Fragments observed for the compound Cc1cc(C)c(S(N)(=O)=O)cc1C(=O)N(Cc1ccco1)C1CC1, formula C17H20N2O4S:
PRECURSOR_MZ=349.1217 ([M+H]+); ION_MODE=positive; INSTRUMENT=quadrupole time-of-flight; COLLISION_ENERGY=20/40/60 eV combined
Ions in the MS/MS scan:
Big peaks [> 30 %]	212.0387 [C9H10NO3S+], 81.0346 [C5H5O+]
Mid-size peaks [5–30 %]	195.0119 [C9H7O3S+], 166.0090 [C8H6O2S+], 103.0554 [C8H7+]
Small peaks [≤ 5 %]	349.1221 [C17H21N2O4S+], 167.0165 [C8H7O2S+], 149.0063 [C8H5OS+], 131.0497 [C9H7O+]
